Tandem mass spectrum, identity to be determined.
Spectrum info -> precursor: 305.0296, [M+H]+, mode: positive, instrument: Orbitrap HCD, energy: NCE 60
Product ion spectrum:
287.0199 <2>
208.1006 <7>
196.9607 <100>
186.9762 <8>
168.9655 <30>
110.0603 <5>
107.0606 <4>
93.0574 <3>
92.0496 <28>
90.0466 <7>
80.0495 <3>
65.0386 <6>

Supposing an [M+H]+ ion, M works out to 305.0296 - 1.0073 = 304.0223 Da.
The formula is C14H13BrN2O (+3.9 ppm, RDBE 9).
Observed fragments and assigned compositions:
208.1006 C14H12N2+, loss of BrH2O
196.9607 C8H6BrO+, loss of C6H8N2
168.9655 C7H6Br+, loss of C7H8N2O
107.0606 C6H7N2+, loss of C8H7BrO
92.0496 C6H6N+, loss of C8H8BrNO
90.0466 C7H6+, loss of C7H8BrN2O
Assign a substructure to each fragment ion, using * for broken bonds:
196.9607 *C(=O)c1ccc(C)c(Br)c1
168.9655 *c1ccc(C)c(Br)c1
107.0606 *NCc1cccnc1
92.0496 *Cc1cccnc1
Taken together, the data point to Cc1ccc(C(=O)NCc2cccnc2)cc1Br (C14H13BrN2O).
